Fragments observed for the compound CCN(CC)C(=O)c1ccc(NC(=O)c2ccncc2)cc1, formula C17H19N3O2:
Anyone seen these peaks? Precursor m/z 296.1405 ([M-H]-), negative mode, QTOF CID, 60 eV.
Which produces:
78.0358 100 = C5H4N-; 196.0630 25; 118.0307 17 = C7H4NO-; 186.0373 2
CCS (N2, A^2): 178.8
